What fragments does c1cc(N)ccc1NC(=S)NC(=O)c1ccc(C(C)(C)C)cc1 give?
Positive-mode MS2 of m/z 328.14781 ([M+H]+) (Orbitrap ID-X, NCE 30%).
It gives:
strong (>30%): 178.12296 161.09623 151.03251
medium (5-30%): 57.06977 109.07594 122.05997
